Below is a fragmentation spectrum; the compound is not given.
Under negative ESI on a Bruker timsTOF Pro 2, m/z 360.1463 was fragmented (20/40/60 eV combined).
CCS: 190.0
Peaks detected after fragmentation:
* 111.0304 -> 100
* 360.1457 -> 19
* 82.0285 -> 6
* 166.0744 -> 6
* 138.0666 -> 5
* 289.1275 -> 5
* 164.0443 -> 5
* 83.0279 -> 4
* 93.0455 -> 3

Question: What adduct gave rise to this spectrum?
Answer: [M-H]-
Question: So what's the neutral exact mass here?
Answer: 361.1539
Question: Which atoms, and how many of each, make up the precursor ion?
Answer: C20H18N5O2-
Question: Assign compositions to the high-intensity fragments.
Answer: 166.0744 C6H8N5O-; 138.0666 C6H8N3O-; 111.0304 C3H3N4O-; 93.0455 C5H5N2-; 82.0285 C4H4NO-
Question: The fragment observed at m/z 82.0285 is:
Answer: C4H4NO-
Question: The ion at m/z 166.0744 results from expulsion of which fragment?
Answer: C14H10O
Question: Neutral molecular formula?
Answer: C20H19N5O2
Question: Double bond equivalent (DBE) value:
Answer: 14
Question: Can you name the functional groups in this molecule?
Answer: amide; benzene ring
Question: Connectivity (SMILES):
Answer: NC(=O)c1cn(C2CN(C(=O)C(c3ccccc3)c3ccccc3)C2)nn1
